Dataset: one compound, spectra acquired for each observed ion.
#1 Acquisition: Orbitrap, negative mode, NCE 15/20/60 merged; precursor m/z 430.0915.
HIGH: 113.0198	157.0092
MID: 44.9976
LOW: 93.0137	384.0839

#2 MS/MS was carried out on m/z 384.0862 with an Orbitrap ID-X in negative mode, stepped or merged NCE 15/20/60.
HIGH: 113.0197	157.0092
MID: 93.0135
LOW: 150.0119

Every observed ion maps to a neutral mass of 385.0933 from 430.0915 as [M+HCOO]-, 385.0935 from 384.0862 as [M-H]-.
FORMULA	C18H15F4NO4
FRAGMENTS	from the [M-H]- precursor, 150.0119 C8H3FO2-
SMILES	O=C(NCCOCCOC(=O)c1ccc(F)c(F)c1)c1ccc(F)c(F)c1
